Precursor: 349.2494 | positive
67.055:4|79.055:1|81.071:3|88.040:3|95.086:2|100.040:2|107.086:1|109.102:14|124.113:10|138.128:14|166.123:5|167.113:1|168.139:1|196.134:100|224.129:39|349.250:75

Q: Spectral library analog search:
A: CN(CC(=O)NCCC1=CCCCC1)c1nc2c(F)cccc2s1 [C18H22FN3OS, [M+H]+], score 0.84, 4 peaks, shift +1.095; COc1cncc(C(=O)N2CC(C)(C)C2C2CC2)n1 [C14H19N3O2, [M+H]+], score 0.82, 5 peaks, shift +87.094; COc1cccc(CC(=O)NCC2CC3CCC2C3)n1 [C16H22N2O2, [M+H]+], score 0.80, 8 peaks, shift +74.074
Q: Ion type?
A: [M+H]+
Q: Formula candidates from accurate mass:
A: C20H32N2O3 (+2.4 ppm), C18H34F2N2S (+3.0 ppm), C14H33N6O2P (+5.3 ppm); 17 CHNOPSFCl formulas within 10 ppm
Q: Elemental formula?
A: C20H32N2O3
Q: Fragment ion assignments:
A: 224.129 C12H18NO3+, 196.134 C11H18NO2+, 166.123 C10H16NO+, 138.128 C9H16N+, 124.113 C8H14N+, 109.102 C8H13+, 67.055 C5H7+
Q: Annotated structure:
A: O=C(COCC(=O)N1CCC2CCCCC21)N1CCC2CCCCC21
Q: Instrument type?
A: Bruker timsTOF Pro 2
Q: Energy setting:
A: stepped 20/40/60 eV
Q: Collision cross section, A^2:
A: 192.9
